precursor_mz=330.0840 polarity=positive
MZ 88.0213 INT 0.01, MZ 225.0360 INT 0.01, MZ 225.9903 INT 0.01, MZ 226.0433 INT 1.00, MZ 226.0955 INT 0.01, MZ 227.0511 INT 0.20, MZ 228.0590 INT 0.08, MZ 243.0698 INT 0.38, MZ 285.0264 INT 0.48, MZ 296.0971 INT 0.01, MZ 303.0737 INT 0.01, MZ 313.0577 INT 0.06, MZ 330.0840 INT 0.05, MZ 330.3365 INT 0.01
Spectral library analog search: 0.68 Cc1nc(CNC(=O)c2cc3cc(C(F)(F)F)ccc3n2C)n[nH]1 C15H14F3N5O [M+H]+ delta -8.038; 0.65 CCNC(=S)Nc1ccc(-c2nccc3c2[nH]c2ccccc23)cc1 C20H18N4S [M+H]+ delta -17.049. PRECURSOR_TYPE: [M+H]+. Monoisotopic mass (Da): 329.0769. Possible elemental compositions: C7H16F5N5S2 (0.0 ppm), C15H15N5S2 (-0.5 ppm), C17H10F3N3O (-2.7 ppm), C17H16ClN3S (+4.2 ppm), C13H22Cl2FNOS (-4.8 ppm); 37 CHNOPSFCl formulas within 5 ppm. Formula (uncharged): C15H15N5S2. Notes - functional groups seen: benzene ring, thiophene, pyrimidine. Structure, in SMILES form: CCNC(=S)NNc1ncnc2scc(-c3ccccc3)c12. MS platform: Orbitrap ID-X. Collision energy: NCE 30.
